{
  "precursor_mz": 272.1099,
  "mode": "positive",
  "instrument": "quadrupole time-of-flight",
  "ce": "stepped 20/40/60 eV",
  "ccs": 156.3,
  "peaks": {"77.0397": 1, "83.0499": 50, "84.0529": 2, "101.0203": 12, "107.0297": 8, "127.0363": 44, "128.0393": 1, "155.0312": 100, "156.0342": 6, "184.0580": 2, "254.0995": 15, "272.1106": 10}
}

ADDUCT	[M+H]+
FORMULA	C13H15F2NO3
SMILES	Cc1cc(C(=O)NCC2(O)CCOC2)c(F)cc1F
NAME	2,4-difluoro-N-[(3-hydroxyoxolan-3-yl)methyl]-5-methylbenzamide
